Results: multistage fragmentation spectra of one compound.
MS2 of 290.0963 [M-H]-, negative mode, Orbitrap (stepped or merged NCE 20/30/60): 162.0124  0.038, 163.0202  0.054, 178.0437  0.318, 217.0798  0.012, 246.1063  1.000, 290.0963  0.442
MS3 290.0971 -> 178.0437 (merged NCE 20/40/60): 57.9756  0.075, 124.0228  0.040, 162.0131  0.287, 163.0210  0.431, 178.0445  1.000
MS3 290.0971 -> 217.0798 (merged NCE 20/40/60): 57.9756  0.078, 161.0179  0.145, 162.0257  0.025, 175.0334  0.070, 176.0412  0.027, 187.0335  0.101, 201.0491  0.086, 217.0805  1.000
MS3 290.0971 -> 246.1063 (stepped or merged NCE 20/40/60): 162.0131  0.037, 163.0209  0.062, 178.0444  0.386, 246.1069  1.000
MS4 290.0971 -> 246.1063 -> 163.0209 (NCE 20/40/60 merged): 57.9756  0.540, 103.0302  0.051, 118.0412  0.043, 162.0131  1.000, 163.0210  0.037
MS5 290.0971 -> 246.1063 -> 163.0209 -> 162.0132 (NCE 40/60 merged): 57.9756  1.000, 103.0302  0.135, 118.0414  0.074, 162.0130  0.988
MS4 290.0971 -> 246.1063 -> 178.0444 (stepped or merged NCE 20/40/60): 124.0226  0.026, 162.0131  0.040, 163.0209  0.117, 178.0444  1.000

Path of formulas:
C14H16N3O2S- -(C6H8O2)-> C8H8N3S-
C14H16N3O2S- -(C2H3NO2)-> C12H13N2S-
C14H16N3O2S- -(CO2)-> C13H16N3S- -(C6H11)-> C7H5N3S- -(H)-> C7H4N3S-
C14H16N3O2S- -(CO2)-> C13H16N3S- -(C5H8)-> C8H8N3S-
Which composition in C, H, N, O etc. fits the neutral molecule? C14H17N3O2S
Molecular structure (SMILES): s1c(CC)cc2c(N3CC(C)C(C(=O)O)C3)ncnc12
